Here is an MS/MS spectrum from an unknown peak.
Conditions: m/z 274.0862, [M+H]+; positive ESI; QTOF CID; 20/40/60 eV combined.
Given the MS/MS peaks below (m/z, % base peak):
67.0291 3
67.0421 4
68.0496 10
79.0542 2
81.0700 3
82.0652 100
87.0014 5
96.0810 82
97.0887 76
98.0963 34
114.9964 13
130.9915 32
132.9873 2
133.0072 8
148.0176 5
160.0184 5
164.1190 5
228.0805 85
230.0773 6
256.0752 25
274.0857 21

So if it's [M+H]+, the molecule itself is 274.0862 - 1.0073 = 273.0789 Da.
36 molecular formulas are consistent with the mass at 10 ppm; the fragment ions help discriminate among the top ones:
C9H13FN5O2P -0.6 ppm, 96%
C10H15N3O4S +2.2 ppm, 98%
C8H17FNO6P +4.3 ppm, 96%
C7H13F2N3O6 +6.2 ppm, 95%
We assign C10H15N3O4S, which fits the MS/MS peaks best (+2.2 ppm; RDBE = 5).
Main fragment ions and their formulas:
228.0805 C9H14N3O2S+, loss of formic acid (or H2O + CO) (CH2O2)
98.0963 C6H12N+, loss of C4H4N2O4S
97.0887 C6H11N+, loss of C4H5N2O4S
96.0810 C6H10N+, loss of C4H6N2O4S
82.0652 C5H8N+, loss of C5H8N2O4S
Taken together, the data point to CCC1(C(=O)O)CCN(S(=O)(=O)c2cnc[nH]2)C1 (C10H15N3O4S).
